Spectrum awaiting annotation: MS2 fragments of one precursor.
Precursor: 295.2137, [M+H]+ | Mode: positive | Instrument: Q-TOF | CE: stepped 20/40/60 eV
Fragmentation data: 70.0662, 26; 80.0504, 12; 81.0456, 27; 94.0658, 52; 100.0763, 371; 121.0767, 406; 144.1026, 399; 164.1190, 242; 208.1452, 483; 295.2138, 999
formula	C15H26N4O2
groups	alcohol; tertiary amine; piperidine; morpholine; pyrazole
smiles	OC(CN1CCOCC1)CN1CCC(c2ccn[nH]2)CC1
